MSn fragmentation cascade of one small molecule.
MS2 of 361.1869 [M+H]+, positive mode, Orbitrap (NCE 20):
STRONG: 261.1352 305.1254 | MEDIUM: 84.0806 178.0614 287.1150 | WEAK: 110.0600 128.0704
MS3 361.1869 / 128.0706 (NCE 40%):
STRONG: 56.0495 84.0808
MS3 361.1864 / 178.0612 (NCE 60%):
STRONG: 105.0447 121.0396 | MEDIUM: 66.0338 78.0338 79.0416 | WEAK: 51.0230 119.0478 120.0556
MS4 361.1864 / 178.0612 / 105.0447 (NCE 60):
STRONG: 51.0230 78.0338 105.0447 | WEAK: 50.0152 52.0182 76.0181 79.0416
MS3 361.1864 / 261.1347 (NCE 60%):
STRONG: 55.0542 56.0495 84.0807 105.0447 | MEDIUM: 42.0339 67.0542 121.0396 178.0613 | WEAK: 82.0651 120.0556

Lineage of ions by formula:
C18H25N4O4+, minus C12H15N3O2 gives C6H10NO2+
C18H25N4O4+, minus C10H17NO2 gives C8H8N3O2+, minus C2H3NO2 gives C6H5N2+
C18H25N4O4+, minus C5H8O2 gives C13H17N4O2+
Candidate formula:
C18H24N4O4
Is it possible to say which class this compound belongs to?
Piperidinecarboxylic acids and derivatives
Tentative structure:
C1CC(OCc2nc(-c3ccncc3)no2)CCN1C(=O)OC(C)(C)C
